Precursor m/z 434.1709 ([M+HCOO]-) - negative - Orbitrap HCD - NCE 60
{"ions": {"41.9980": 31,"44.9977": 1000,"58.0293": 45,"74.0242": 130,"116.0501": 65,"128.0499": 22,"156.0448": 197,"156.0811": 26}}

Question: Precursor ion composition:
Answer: C24H24N3O5-
Question: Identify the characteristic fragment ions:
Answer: 41.9980 = cyanate
Question: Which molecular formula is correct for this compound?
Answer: C23H23N3O3
Question: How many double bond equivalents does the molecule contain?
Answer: 14
Question: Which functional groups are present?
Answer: amide; lactam; benzene ring; indole; morpholine
Question: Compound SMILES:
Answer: O=C1COCC(CC2CN(C(=O)Cn3ccc4ccccc43)c3ccccc32)N1
